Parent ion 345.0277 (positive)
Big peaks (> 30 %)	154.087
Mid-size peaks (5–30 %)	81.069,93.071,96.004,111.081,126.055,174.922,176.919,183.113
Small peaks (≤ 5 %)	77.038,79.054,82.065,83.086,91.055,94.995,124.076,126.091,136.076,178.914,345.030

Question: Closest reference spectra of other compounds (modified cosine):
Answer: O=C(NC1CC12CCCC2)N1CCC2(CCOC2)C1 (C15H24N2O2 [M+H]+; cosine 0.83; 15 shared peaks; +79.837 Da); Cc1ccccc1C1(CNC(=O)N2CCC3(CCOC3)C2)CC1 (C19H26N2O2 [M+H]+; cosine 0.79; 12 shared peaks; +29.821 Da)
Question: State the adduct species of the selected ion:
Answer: [M+H]+
Question: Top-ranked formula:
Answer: C13H17BrN2O2S
Question: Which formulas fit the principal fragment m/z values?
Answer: 183.113 C9H15N2O2+; 174.922 C5H4BrS+; 154.087 C8H12NO2+; 126.055 C6H8NO2+; 111.081 C7H11O+; 96.004 C5H4S+; 93.071 C7H9+; 81.069 C6H9+
Question: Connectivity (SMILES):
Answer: O=C(NCc1ccc(Br)s1)N1CCC2(CCOC2)C1
Question: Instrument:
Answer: Bruker timsTOF Pro 2
Question: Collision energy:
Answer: stepped 20/40/60 eV
Question: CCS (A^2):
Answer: 173.6
